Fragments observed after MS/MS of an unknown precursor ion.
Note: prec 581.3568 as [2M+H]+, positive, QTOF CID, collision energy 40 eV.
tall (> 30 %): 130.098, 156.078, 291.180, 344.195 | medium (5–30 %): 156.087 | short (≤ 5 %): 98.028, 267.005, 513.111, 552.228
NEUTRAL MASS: 290.1743
PRECURSOR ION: C30H45N8O4+
FORMULA: C15H22N4O2
RDBE: 7
GROUPS: urea; benzene ring
SMILES: O=C(NCCc1cccc(C)c1)N1CC(NC(=O)NC)C1
NAME: 3-[(methylcarbamoyl)amino]-N-[2-(3-methylphenyl)ethyl]azetidine-1-carboxamide
